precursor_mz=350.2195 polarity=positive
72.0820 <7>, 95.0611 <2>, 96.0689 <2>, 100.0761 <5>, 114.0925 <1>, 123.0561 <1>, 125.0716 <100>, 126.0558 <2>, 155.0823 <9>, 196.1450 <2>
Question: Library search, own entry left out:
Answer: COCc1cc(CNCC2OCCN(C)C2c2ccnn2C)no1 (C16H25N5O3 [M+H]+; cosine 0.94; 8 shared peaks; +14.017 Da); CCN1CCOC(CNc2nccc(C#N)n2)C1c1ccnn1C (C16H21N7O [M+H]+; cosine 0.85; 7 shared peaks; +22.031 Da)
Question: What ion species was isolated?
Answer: [M+H]+
Question: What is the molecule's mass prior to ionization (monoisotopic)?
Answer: 349.2114
Question: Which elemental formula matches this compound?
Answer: C17H27N5O3
Question: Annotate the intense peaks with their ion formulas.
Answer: 155.0823 C7H11N2O2+, 125.0716 C6H9N2O+, 100.0761 C5H10NO+, 72.0820 C4H10N+
Question: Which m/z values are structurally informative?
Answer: 100.0761 = methylene-morpholinium
Question: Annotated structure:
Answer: CCN1CCOC(CNCc2cc(COC)on2)C1c1ccnn1C
Question: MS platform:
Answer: Bruker timsTOF Pro 2
Question: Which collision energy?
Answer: 40 eV
Question: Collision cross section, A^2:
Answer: 179.3
